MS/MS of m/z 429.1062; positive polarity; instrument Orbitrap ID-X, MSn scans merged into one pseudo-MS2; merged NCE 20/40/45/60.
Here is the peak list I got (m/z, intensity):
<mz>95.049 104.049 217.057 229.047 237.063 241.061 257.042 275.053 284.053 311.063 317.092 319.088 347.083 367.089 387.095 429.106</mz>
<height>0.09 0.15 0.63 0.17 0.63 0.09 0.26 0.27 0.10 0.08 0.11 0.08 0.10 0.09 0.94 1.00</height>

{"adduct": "[M+H]+", "formula": "C22H15F3N2O4", "smiles": "c1(-c2c(C(F)(F)F)oc3c(C)c(OC(C)=O)ccc3c2=O)cnn(-c2ccccc2)c1"}
